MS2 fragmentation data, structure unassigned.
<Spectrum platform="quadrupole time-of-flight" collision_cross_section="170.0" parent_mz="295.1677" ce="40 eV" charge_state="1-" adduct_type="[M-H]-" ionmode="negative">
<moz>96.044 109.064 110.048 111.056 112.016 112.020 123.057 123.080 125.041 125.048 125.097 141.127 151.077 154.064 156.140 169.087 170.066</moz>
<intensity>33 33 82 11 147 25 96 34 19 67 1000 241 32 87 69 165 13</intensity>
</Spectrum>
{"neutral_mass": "296.1736", "precursor_ion": "C15H23N2O4-", "fragments": "169.087 C9H13O3-, 141.127 C9H17O-, 125.097 C8H13O-", "formula": "C15H24N2O4", "rdbe": "5", "groups": "carboxylic acid; amide", "smiles": "Cc1noc(C)c1N(C)C(=O)C(C)(CC(=O)O)CC(C)C"}
